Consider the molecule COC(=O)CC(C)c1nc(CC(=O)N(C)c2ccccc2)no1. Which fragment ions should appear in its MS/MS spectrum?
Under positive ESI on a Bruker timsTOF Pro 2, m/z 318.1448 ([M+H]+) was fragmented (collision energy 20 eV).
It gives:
(106.066 9) C7H8N+
(107.074 12) C7H9N+
(108.082 21) C7H10N+
(114.056 10)
(129.056 17)
(134.061 50) C8H8NO+
(145.077 9)
(146.061 16) C9H8NO+
(173.072 39)
(190.098 24) C10H12N3O+
(286.119 100) C15H16N3O3+
(318.145 43) C16H20N3O4+
